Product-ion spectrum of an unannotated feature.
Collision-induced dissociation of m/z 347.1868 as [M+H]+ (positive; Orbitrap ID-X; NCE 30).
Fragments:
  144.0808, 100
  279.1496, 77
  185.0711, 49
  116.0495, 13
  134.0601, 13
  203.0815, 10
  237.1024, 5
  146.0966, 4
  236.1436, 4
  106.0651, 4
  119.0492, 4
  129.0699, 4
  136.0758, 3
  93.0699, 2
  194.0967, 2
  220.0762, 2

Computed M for [M+H]+: 347.1868 - 1.0073 = 346.1795
Entry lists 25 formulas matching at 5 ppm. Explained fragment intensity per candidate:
C21H22N4O +0.5 ppm, 97%
C11H20F2N10O +1.6 ppm, 79%
C9H25F2N8O2P -3.2 ppm, 86%
On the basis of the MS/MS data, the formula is C21H22N4O (+0.5 ppm; 13 rings and double bonds).
Fragment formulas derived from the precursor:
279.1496 C18H19N2O+, loss of C3H4N2
237.1024 C15H13N2O+, loss of C6H10N2
185.0711 C11H9N2O+, loss of C10H14N2
146.0966 C10H12N+, loss of C11H11N3O
144.0808 C10H10N+, loss of C11H13N3O
134.0601 C8H8NO+, loss of C13H15N3
116.0495 C8H6N+, loss of C13H17N3O
What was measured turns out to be CC(C)c1ccc(C=NNC(=O)c2cccc(Cn3cccn3)c2)cc1, i.e. C21H22N4O.
